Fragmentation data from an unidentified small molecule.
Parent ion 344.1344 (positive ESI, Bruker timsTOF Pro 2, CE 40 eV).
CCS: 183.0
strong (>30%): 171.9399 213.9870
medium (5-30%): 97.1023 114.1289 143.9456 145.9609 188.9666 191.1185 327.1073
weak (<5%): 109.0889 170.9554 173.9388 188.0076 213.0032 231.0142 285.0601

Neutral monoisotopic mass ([M+H]+): 344.1344 - 1.0073 = 343.1271 Da
Allowing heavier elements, C15H26BrN3O fits at +3.5 ppm (RDBE 4).
Peak-by-peak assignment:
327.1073 C15H24BrN2O+, loss of ammonia (H3N)
213.9870 C8H9BrNO+, loss of C7H18N2
171.9399 C5H3BrNO+, loss of C10H24N2
114.1289 C7H16N+, loss of C8H11BrN2O
97.1023 C7H13+, loss of C8H14BrN3O
Solution: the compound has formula C15H26BrN3O and SMILES CC(C)CC(C)(CN)NC(=O)c1cc(Br)cn1C(C)C.
